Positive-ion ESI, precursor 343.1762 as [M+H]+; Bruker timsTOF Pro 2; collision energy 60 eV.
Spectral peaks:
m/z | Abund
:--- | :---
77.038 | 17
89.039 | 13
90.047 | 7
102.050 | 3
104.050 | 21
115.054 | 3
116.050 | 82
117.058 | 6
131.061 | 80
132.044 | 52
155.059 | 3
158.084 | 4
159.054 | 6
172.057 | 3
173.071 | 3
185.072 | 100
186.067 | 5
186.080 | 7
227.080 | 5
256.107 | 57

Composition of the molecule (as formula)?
C18H22N4O3
What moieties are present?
lactam, tertiary amine, benzene ring, morpholine
Identify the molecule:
5-(3-{3-[(morpholin-4-yl)methyl]phenyl}-1,2,4-oxadiazol-5-yl)piperidin-2-one
Connectivity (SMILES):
O=C1CCC(c2nc(-c3cccc(CN4CCOCC4)c3)no2)CN1
